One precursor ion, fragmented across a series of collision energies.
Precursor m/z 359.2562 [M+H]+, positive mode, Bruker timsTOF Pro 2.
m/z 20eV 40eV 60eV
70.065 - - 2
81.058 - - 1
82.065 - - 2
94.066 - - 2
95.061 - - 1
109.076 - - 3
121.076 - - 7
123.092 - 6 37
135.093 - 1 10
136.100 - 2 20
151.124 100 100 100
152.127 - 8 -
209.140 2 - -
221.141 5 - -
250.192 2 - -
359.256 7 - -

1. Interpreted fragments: 151.124 C9H15N2+; 136.100 C8H12N2+; 135.093 C8H11N2+; 123.092 C7H11N2+
2. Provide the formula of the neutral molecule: C19H30N6O
3. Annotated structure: c12nnc(C3CC(OC)CN3Cc3c(CC)nn(C)c3CC)n1CCC2
